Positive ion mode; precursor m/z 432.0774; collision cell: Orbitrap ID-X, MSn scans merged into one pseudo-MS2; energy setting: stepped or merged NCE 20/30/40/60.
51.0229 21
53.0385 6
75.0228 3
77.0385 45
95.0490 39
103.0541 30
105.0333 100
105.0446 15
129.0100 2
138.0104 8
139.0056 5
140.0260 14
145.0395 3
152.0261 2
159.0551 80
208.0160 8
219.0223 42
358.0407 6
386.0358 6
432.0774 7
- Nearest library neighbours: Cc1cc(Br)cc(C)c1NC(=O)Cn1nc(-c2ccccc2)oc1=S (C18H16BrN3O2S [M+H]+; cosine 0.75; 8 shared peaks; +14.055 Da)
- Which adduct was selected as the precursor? [M+H]+
- What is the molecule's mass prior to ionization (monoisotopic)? 431.0707
- Identify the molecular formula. C20H18ClN3O4S
- Assign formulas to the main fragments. 219.0223 C10H7N2O2S+, 140.0260 C7H7ClN+, 77.0385 C6H5+
- Report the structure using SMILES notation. CCOC(=O)CN(C(=O)CSc1nnc(-c2ccccc2)o1)c1ccc(Cl)cc1
- Exam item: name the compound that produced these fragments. ethyl (4-chloro{[(5-phenyl-1,3,4-oxadiazol-2-yl)sulfanyl]acetyl}anilino)acetate
